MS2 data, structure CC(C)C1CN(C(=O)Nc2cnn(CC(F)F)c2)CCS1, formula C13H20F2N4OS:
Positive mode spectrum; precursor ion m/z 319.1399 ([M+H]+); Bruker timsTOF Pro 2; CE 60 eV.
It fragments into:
67.0547 7 C5H7+
69.0684 5 C5H9+
70.0291 4 C3H4NO+
76.0195 4
76.0221 4 C2H6NS+
86.0956 24 C5H12N+
90.0371 11 C3H8NS+
92.0306 100
95.0837 4 C7H11+
101.0390 5
101.0416 19 C5H9S+
108.0549 4 C5H6N3+
116.0151 5 C4H6NOS+
146.0528 29 C5H6F2N3+
146.0561 12
